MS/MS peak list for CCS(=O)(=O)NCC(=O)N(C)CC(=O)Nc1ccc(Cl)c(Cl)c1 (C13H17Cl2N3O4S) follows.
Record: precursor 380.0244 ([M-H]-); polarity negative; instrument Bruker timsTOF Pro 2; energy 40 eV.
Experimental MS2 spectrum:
LOW ABUNDANCE, ≤ 5 %: [228.9930, 63.9612]
LESS ABUNDANT, 5–30 %: [125.0356, 216.9928, 99.0555, 286.0138, 259.0033]
ABUNDANT, > 30 %: [231.0096, 159.9726, 93.0007]
